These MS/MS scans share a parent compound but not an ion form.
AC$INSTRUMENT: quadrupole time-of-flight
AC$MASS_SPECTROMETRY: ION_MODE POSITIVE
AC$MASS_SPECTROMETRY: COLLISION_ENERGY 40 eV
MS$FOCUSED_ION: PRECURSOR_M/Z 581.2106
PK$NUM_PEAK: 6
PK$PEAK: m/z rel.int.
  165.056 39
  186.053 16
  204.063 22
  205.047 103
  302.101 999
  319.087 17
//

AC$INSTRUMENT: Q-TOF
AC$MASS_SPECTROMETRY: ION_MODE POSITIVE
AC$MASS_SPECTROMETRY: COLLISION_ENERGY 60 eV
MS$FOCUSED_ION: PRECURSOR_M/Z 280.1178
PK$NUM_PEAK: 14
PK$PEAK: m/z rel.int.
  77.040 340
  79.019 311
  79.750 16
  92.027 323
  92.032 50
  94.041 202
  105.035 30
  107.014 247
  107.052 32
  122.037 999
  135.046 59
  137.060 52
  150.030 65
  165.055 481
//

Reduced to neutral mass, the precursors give 279.1107 from 581.2106 as [2M+Na]+; 279.1105 from 280.1178 as [M+H]+.
Proposed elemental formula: C14H17NO5. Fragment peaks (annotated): from the [M+H]+ precursor, 165.055 C9H9O3+, 122.037 C7H6O2+, 92.027 C6H4O+, 79.019 C5H3O+, 77.040 C6H5+. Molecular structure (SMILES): COc1ccc(C(=O)NC2(C(=O)O)CCC2)c(OC)c1. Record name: 1-(2,4-dimethoxybenzamido)cyclobutane-1-carboxylic acid.
